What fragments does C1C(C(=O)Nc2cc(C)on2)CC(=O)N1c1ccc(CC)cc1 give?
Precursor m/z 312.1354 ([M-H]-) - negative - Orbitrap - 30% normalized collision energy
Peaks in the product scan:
{"data": [[41.9980,7],[82.0292,18],[96.0084,10],[96.0322,5],[97.0400,100],[137.0348,53],[151.0504,6],[164.0218,5],[174.0915,6],[179.0453,98],[202.0863,20],[312.1344,11]]}
